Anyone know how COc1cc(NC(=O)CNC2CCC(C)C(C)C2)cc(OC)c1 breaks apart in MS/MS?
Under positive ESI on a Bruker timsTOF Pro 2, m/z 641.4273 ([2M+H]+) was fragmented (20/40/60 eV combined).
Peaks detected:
140.1442;20(C9H18N+) 154.0863;33(C8H12NO2+) 211.1069;10(C10H15N2O3+) 321.2176;100(C18H29N2O3+)
